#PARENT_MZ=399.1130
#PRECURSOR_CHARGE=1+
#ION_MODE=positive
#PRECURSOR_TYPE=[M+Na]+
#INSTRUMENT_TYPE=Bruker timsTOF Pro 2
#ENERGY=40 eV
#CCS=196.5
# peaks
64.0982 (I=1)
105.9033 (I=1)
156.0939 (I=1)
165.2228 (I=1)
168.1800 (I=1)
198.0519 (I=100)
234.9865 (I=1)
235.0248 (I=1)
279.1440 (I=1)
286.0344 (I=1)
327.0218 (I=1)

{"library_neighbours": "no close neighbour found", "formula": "C19H18F2N2O4", "smiles": "CN(Cc1ccc2c(c1)OC(F)(F)O2)C(=O)c1cc2c([nH]c1=O)CCCC2", "name": "N-[(2,2-difluoro-1,3-dioxaindan-5-yl)methyl]-N-methyl-2-oxo-1,2,5,6,7,8-hexahydroquinoline-3-carboxamide"}
